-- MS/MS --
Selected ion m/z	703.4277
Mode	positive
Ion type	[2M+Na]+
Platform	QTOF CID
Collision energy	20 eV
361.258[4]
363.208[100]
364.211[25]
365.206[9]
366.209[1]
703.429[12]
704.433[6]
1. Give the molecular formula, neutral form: C18H32N2O2S
2. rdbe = 4
